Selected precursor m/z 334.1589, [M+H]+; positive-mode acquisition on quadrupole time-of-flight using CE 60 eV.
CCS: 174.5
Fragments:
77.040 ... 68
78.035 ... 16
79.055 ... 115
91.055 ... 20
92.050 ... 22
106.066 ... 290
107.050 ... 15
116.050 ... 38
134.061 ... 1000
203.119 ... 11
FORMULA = C17H23N3O2S
SMILES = NC(=O)c1cccc(CN2CCCC2C(=O)N2CCSCC2)c1
